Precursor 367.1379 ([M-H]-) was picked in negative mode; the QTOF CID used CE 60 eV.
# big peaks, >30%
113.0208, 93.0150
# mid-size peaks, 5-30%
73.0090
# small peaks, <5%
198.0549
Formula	C20H18F2N4O
Fragments	113.0208 C6H3F2-; 93.0150 C6H2F-
Rdbe	13
Groups	amide; benzene ring; aryl fluoride
Smiles	O=C(Nc1ccc(-c2nnc3n2CCCCC3)cc1)c1cc(F)cc(F)c1
Name	3,5-difluoro-N-(4-{5H,6H,7H,8H,9H-[1,2,4]triazolo[4,3-a]azepin-3-yl}phenyl)benzamide
